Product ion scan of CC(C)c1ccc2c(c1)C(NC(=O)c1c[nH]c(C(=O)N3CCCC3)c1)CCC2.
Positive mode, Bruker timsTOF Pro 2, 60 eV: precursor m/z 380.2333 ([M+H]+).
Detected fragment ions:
Product m/z|abundance|Ion
72.082|28|C4H10N+
91.055|215|C7H7+
94.030|93|C5H4NO+
98.061|71|C5H8NO+
115.055|24|C9H7+
116.063|43|C9H8+
117.070|53|C9H9+
120.009|176|C6H2NO2+
129.071|86|C10H9+
131.086|1000|C10H11+
137.035|174|C6H5N2O2+
173.133|81|C13H17+
CCS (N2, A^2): 204.9
